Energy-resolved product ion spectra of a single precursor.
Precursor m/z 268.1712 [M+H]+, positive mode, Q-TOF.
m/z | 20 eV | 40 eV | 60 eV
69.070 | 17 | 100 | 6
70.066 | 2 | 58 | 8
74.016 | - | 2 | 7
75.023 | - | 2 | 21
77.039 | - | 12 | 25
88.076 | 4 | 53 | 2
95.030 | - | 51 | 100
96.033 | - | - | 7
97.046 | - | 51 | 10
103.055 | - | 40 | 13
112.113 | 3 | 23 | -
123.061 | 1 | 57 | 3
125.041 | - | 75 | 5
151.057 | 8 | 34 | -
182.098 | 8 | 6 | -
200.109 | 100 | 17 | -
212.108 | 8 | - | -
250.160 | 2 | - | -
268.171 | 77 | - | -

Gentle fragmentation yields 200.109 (C10H15FNO2+) as the main ion, while stronger fragmentation makes 95.030 (C6H4F+) the main ion.
Q: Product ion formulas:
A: 200.109 C10H15FNO2+; 151.057 C9H8FO+; 125.041 C7H6FO+; 123.061 C8H8F+; 112.113 C7H14N+; 97.046 C6H6F+; 95.030 C6H4F+; 88.076 C4H10NO+
Q: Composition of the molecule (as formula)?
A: C15H22FNO2
Q: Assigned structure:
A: CC(C1CC1)N(C)CC(O)COc1ccc(F)cc1
